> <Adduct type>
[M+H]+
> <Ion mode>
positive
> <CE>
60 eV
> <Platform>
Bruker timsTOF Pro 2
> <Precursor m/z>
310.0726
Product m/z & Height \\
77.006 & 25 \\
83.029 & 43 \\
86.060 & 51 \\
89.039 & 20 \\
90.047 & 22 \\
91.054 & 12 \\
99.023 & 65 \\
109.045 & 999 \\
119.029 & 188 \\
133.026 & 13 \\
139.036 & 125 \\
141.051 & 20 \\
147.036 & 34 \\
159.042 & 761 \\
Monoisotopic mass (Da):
309.0646
Give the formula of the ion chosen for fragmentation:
C12H15F3NO3S+
Which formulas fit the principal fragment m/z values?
159.042 C8H6F3+; 139.036 C8H5F2+; 119.029 C8H4F+; 109.045 C7H6F+; 86.060 C4H8NO+
Note: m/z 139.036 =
C8H5F2+
Precursor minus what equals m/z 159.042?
C4H9NO3S
Which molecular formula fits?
C12H14F3NO3S
What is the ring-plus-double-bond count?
5
Detected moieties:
amide, sulfone, benzene ring, trifluoromethyl
Annotated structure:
CNC(=O)C(C)S(=O)(=O)Cc1cccc(C(F)(F)F)c1
What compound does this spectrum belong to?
N-methyl-2-{[3-(trifluoromethyl)phenyl]methanesulfonyl}propanamide
